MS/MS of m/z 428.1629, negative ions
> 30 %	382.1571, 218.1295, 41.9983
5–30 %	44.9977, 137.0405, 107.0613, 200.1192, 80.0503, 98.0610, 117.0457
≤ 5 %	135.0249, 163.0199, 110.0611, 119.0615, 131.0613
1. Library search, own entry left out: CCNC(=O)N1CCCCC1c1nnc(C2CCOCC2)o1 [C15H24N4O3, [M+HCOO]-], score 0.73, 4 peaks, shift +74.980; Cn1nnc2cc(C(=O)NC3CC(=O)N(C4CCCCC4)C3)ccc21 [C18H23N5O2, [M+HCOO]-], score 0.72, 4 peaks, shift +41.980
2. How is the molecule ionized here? [M+HCOO]-
3. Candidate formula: C21H22FN3O3
4. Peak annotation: 382.1571 C21H21FN3O3-, 218.1295 C12H16N3O-, 41.9983 CNO-
5. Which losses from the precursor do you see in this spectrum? CH2O2 (formic acid from the adduct) to 382.1571
6. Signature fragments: 41.9983 = cyanate
7. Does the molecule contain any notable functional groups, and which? amide; aniline nitrogen; benzene ring; piperidine; aryl fluoride
8. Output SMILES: NC(=O)C1CCN(c2ccccc2NC(=O)C2Cc3cc(F)ccc3O2)CC1
9. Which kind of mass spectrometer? Orbitrap ID-X, MSn scans merged into one pseudo-MS2
10. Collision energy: stepped or merged NCE 15/20/40/60
